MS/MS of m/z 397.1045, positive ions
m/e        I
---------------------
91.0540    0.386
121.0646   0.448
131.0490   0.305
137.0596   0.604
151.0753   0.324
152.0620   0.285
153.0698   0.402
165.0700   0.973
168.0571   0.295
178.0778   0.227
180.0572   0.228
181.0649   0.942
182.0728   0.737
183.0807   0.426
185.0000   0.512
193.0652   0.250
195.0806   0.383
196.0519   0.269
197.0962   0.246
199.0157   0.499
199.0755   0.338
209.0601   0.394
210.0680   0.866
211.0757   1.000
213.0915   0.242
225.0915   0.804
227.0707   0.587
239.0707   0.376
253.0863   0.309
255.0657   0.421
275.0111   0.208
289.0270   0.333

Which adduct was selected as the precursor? [M+H]+. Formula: C18H21O8P. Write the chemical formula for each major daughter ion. 253.0863 C16H13O3+, 199.0157 C8H8O4P+, 185.0000 C7H6O4P+, 151.0753 C9H11O2+, 137.0596 C8H9O2+, 131.0490 C9H7O+, 121.0646 C8H9O+, 91.0540 C7H7+. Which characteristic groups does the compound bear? methoxy; phosphate; benzene ring. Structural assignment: COc1ccc(C=Cc2cc(OC)c(OC)c(OC)c2)cc1OP(=O)(O)O. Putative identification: Fosbretabulin. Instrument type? Orbitrap ID-X. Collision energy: 60% (normalized).
